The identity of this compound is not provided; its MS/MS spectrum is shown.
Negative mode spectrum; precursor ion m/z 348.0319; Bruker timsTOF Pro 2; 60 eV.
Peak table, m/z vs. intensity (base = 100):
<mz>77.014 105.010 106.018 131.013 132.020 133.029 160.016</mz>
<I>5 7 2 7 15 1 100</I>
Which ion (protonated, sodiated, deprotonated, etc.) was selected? [M-H]-. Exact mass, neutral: 349.0385. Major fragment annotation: 160.016 C7H2N3O2-, 132.020 C6H2N3O-. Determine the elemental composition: C16H13Cl2N3O2. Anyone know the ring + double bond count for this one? 11. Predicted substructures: amide; benzene ring; pyridine; aryl chloride. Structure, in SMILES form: Cc1noc2ncc(NC(=O)C(C)c3ccc(Cl)c(Cl)c3)cc12. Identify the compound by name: 2-(3,4-dichlorophenyl)-N-{3-methyl-[1,2]oxazolo[5,4-b]pyridin-5-yl}propanamide.
